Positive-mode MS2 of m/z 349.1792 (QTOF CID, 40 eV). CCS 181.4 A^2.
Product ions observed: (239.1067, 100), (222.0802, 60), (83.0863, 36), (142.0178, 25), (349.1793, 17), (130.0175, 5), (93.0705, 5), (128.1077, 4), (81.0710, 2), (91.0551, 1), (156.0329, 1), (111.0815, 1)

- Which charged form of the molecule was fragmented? [M+H]+
- Candidate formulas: C11H24F4N6S (0.0 ppm), C18H25ClN4O (+0.7 ppm), C15H25F5O3 (-1.3 ppm), C10H23F3N6O4 (-3.9 ppm), C9H26F2N8S2 (+8.4 ppm); 53 CHNOPSFCl formulas within 10 ppm
- Chemical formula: C18H25ClN4O
- What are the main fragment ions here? 239.1067 C11H16ClN4+, 222.0802 C11H13ClN3+, 142.0178 C5H5ClN3+, 130.0175 C4H5ClN3+, 128.1077 C7H14NO+, 93.0705 C7H9+, 83.0863 C6H11+
- Can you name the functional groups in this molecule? amide; pyrrolidine; pyrimidine; aryl chloride
- Library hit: N-[2-(5-chloropyrimidin-4-yl)-octahydrocyclopenta[c]pyrrol-5-yl]-3-methylcyclopentane-1-carboxamide
- Give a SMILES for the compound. CC1CCC(C(=O)NC2CC3CN(c4ncncc4Cl)CC3C2)C1
